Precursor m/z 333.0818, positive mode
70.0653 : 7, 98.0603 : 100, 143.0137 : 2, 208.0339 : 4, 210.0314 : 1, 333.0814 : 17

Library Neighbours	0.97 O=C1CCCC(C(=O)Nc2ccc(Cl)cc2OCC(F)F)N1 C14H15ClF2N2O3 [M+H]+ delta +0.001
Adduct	[M+H]+
Neutral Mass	332.0739
Formula	C14H15ClF2N2O3
Smiles	C(=O)(Nc1cccc(Cl)c1OCC(F)F)C1CCCC(=O)N1
Instrument	Bruker timsTOF Pro 2
Collision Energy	20/40/60 eV combined
Ccs	172.4
